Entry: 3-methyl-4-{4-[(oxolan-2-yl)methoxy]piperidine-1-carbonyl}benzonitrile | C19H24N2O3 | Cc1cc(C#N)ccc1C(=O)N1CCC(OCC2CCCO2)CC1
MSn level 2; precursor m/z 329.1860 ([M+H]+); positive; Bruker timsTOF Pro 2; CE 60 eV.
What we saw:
s (30-100%): m/z 116.050 [C8H6N+]	144.045 [C9H6NO+]
m (5-30%): m/z 89.039 [C7H5+]
